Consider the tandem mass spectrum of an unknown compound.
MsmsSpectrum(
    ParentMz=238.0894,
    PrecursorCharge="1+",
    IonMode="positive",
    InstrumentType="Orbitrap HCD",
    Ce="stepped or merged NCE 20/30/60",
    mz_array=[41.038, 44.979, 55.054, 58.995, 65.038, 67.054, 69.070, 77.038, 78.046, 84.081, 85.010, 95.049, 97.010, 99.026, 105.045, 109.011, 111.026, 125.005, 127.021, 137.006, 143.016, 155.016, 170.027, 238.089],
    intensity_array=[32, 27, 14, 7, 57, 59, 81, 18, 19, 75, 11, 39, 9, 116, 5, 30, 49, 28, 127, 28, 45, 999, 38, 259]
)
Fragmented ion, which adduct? [M+H]+
Neutral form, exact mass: 237.0823
Precursor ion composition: C12H16NO2S+
Fragment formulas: 155.016 C7H7O2S+, 127.021 C6H7OS+, 99.026 C5H7S+, 84.081 C5H10N+, 69.070 C5H9+
Identify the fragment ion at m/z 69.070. C5H9+
Which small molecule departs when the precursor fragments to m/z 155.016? C5H9N
Best-fit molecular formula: C12H15NO2S
Ring/double-bond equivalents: 6
Moieties: carboxylic acid; tertiary amine; thiophene
Report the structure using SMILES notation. C1CCCC1N1Cc2cc(C(=O)O)sc2C1
